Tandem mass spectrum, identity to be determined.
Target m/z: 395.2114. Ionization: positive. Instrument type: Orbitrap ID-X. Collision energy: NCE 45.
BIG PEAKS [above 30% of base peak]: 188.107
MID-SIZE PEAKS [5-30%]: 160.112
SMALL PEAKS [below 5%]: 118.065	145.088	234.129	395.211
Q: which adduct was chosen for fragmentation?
[M+H]+
Which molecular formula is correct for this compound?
C24H27FN2O2
Molecular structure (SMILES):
CC1(C)C(=O)N(CCN2CCC(C(=O)c3ccc(F)cc3)CC2)c2ccccc21
